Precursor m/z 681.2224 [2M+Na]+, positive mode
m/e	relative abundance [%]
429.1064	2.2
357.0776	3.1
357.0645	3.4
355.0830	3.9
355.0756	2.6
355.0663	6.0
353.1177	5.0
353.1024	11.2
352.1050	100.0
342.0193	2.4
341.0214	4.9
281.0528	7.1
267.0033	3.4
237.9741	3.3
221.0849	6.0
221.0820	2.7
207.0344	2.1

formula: C17H16FN3O3
precursor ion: C34H32F2N6NaO6+
instrument: Bruker timsTOF Pro 2
collision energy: 40 eV
ccs: 243.0
